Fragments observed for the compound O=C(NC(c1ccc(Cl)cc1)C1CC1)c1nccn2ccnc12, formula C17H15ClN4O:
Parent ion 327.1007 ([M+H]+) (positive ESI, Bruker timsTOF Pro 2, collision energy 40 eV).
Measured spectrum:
```
115.055: 7,
118.040: 10,
120.056: 3,
125.016: 27,
127.055: 4,
128.062: 11,
129.070: 53,
130.078: 100,
146.035: 5,
163.062: 3,
165.047: 32
```
Ion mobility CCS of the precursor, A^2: 183.4
